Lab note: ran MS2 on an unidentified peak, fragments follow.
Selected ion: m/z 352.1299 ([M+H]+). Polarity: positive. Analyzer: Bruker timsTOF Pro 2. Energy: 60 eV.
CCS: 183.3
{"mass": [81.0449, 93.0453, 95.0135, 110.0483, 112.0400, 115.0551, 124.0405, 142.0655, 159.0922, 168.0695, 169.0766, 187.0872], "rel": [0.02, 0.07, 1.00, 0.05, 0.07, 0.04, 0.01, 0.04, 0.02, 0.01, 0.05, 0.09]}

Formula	C19H17N3O4
Groups	amide; benzene ring; pyridine; furan
Smiles	C(CC(=O)Nc1cccnc1Oc1ccccc1)NC(=O)c1ccco1
